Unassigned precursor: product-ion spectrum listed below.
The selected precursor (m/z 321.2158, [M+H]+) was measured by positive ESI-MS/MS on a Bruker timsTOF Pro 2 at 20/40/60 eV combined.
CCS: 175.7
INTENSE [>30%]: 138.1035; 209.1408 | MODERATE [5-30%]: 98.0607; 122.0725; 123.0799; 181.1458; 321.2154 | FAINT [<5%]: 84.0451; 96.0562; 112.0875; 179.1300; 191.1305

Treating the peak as [M+H]+ leaves a neutral of 321.2158 - 1.0073 = 320.2085 Da.
Accurate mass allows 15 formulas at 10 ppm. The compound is C14H24N8O (+3.8 ppm, 7 rings plus double bonds).
Key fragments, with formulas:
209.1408 C10H17N4O+, loss of C4H8N4
181.1458 C9H17N4+, loss of C5H8N4O
179.1300 C9H15N4+, loss of C5H10N4O
138.1035 C7H12N3+, loss of C7H13N5O
122.0725 C6H8N3+, loss of C8H17N5O
98.0607 C5H8NO+, loss of C9H17N7
Hence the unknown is CCCn1nnnc1CN1CCOC(c2nc(C(C)C)n[nH]2)C1, corresponding to C14H24N8O.
